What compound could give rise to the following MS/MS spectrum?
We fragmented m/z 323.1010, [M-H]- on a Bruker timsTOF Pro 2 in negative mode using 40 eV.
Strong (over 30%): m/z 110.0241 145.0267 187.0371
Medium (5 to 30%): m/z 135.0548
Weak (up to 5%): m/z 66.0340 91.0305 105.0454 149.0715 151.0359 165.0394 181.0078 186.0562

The [M-H]- assignment implies a neutral mass of 323.1010 + 1.0073 = 324.1083 Da.
61 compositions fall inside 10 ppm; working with C16H15F3N2O2 (-0.9 ppm; RDBE 9).
Fragment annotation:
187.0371 C9H6F3O-, loss of C7H8N2O
165.0394 C9H5F2N-, loss of C7H9FNO2
145.0267 C7H4F3-, loss of C9H10N2O2
135.0548 C7H7N2O-, loss of C9H7F3O
110.0241 C5H4NO2-, loss of C11H10F3N
66.0340 C4H4N-, loss of C12H10F3NO2
Everything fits O=C(c1ccc[nH]1)N1CCOC(c2ccc(C(F)(F)F)cc2)C1, a C16H15F3N2O2 molecule.
